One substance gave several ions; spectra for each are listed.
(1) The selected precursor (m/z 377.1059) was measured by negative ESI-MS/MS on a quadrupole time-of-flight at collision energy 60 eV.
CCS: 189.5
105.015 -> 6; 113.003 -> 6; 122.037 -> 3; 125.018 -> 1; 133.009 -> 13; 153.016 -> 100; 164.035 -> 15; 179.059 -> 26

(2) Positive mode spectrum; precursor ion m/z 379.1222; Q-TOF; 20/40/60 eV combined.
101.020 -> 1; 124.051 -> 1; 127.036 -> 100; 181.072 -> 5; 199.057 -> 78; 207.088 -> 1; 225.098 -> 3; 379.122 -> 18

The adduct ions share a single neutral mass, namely 378.1132 from 377.1059 as [M-H]-, 378.1149 from 379.1222 as [M+H]+.
formula: C17H16F2N4O4
fragments: from the [M-H]- precursor, 153.016 C8H3F2O-, 133.009 C8H2FO-, 113.003 C8HO-, 105.015 C7H2F-
smiles: Cn1c(=O)c2c(ncn2CCOC(=O)Cc2cccc(F)c2F)n(C)c1=O
